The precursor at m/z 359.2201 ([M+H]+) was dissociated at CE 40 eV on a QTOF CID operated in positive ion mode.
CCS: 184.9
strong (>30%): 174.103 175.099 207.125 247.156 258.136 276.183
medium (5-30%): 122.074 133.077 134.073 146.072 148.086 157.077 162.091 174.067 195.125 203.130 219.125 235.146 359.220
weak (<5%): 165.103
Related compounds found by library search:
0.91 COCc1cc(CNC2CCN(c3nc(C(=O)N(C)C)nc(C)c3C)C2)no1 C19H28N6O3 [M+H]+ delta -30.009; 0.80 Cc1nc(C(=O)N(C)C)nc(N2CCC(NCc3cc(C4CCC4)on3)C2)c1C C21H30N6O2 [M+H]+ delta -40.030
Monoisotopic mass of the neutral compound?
358.2117
Predicted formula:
C18H26N6O2
Formula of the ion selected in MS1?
C18H27N6O2+
Write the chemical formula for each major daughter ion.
276.183 C14H22N5O+, 258.136 C13H16N5O+, 207.125 C10H15N4O+, 175.099 C9H11N4+, 174.103 C10H12N3+
Key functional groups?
amide, secondary amine, pyrrolidine, pyrimidine
Identify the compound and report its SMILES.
C(NC1CCN(c2nc(C(=O)N(C)C)nc(C)c2C)C1)c1cc(C)on1
